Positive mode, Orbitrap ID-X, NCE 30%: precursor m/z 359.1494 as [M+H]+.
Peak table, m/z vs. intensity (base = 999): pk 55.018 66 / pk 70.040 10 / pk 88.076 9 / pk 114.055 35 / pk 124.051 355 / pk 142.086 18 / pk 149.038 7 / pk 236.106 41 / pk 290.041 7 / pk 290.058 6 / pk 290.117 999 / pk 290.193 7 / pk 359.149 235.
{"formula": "C13H22N6O4S", "smiles": "O=C(CCn1cncn1)N1CCN(S(=O)(=O)N2CCOCC2)CC1"}
